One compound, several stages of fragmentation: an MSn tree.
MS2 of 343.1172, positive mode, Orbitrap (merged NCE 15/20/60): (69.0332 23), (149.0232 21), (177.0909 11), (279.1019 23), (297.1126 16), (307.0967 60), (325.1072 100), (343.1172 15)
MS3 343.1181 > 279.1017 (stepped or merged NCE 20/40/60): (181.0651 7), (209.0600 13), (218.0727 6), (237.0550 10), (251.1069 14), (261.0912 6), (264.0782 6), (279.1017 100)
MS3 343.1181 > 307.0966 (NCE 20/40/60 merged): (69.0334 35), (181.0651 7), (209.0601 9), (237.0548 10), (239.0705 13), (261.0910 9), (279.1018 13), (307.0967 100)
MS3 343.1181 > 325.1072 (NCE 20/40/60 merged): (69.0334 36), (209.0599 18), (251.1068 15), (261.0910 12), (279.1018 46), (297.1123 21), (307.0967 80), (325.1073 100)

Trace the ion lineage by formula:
C19H19O6+ -(CH4O3)-> C18H15O3+
C19H19O6+ -(H4O2)-> C19H15O4+
C19H19O6+ -(H2O)-> C19H17O5+
Q: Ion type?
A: [M+H-H2O]+
Q: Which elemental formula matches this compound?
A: C19H20O7
Q: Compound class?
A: Benzenoids > Tetralins
Q: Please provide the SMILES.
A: CC1CC(=O)C2C(O)(C1)CC(O)C13OC21C(=O)c1cccc(O)c1C3O
